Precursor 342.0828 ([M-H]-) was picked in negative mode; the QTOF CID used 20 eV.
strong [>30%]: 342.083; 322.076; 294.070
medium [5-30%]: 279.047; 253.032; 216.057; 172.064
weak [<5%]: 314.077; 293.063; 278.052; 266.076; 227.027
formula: C16H14FN5OS
smiles: Cc1ccsc1C(=O)Nc1cc(-n2nnnc2C2CC2)ccc1F
